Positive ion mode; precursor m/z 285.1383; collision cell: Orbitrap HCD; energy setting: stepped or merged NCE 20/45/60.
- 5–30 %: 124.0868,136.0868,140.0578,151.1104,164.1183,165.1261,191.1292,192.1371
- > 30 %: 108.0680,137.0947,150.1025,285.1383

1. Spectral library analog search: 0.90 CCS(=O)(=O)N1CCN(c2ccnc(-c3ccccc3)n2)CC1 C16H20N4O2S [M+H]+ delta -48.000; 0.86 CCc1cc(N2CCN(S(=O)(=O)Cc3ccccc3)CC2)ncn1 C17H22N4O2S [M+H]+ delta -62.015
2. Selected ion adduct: [M+H]+
3. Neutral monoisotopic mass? 284.1307
4. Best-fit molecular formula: C12H20N4O2S
5. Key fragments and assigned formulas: 191.1292 C10H15N4+, 164.1183 C9H14N3+, 150.1025 C8H12N3+, 137.0947 C7H11N3+, 108.0680 C6H8N2+
6. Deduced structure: C1CN(S(=O)(=O)CC)CCN1c1cc(C)nc(C)n1
